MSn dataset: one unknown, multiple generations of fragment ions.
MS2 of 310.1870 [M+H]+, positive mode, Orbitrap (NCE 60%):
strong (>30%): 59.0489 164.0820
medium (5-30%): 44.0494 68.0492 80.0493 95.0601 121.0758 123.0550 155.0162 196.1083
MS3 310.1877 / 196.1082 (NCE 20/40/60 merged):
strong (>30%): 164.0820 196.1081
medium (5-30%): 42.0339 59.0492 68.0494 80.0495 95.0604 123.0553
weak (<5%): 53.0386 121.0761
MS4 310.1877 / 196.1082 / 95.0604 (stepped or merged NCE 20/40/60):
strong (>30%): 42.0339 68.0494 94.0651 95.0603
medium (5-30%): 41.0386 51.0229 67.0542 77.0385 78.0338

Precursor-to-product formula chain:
C14H24N5O3+, minus C5H10N2O gives C9H14N3O2+, minus C4H7NO2 gives C5H7N2+
FORMULA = C14H23N5O3
SMILES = COCCn1nc(C)c(NC(=O)N2CCNC(=O)C2C)c1C
NAME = N-[1-(2-methoxyethyl)-3,5-dimethyl-1H-pyrazol-4-yl]-2-methyl-3-oxopiperazine-1-carboxamide
